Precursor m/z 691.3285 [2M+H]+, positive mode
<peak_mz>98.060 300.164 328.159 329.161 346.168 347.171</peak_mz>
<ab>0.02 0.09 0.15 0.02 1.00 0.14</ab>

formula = C17H20FN5O2
smiles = CC(C)c1nc(C(=O)NC2CCN(C)C2=O)nn1-c1ccccc1F
name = 1-(2-fluorophenyl)-N-(1-methyl-2-oxopyrrolidin-3-yl)-5-(propan-2-yl)-1H-1,2,4-triazole-3-carboxamide
instrument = Bruker timsTOF Pro 2
collision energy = 40 eV
ccs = 249.7
